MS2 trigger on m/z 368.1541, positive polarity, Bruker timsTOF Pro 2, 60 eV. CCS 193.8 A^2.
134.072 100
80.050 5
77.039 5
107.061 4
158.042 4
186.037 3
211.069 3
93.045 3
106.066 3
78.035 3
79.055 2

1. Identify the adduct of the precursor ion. [M+H]+
2. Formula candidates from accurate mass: C16H19F2N5O3 (+3.3 ppm), C10H22ClN9O4 (-4.1 ppm), C11H22FN7O4S (+8.2 ppm); 74 CHNOPSFCl formulas within 10 ppm
3. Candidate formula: C16H19F2N5O3
4. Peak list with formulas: 211.069 C10H9F2N2O+, 186.037 C8H6F2NO2+, 158.042 C7H6F2NO+, 134.072 C7H8N3+
5. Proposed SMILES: COCc1nc2n(n1)CC(NC(=O)c1ccnc(OCC(F)F)c1)CC2
